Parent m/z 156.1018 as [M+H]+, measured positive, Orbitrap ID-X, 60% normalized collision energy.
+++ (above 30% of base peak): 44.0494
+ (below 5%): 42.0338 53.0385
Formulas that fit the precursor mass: C8H13NO2 (-0.7 ppm). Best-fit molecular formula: C8H13NO2. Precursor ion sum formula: C8H14NO2+. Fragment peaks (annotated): 44.0494 C2H6N+. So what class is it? Alkaloids and derivatives. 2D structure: COC(=O)C1=CCCN(C)C1. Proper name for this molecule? arecoline. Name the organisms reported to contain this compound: Areca catechu.
